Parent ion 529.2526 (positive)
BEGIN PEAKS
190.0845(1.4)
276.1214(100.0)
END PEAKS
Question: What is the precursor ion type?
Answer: [2M+Na]+
Question: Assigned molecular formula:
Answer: C13H19NO4
Question: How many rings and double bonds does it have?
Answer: 5
Question: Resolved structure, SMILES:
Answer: COC(=O)C1CCC1C(=O)NC1CC2CCC1O2
Question: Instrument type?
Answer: Bruker timsTOF Pro 2
Question: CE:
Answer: 60 eV
Question: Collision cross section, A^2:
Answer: 223.2
